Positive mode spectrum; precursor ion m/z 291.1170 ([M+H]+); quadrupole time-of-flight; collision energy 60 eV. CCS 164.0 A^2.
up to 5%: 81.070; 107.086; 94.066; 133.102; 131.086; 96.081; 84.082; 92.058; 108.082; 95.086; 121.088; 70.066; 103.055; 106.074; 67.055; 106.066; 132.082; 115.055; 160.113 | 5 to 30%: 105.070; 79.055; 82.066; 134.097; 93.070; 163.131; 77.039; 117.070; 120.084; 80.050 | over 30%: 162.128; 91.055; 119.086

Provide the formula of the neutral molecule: C15H18N2O2S
Notes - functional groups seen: carboxylic acid; tertiary amine; pyrrolidine; thiazole
Structure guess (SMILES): O=C(O)c1csc(CN2CC3C4C=CC(CC4)C3C2)n1
